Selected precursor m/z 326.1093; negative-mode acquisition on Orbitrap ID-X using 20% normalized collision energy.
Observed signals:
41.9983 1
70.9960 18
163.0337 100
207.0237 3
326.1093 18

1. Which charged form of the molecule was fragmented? [M-H]-
2. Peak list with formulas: 163.0337 C8H7N2S-
3. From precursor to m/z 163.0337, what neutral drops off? C8H9N3O
4. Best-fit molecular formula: C16H17N5OS
5. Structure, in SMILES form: Cc1nc(-n2cccc2)sc1C(=O)NC1CCn2nccc2C1
